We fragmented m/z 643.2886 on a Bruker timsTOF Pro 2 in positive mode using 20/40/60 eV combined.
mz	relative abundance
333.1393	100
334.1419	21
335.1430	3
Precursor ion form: [2M+Na]+. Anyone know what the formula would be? C16H20F2N2O2. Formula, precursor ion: C32H40F4N4NaO4+. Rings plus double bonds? 7.
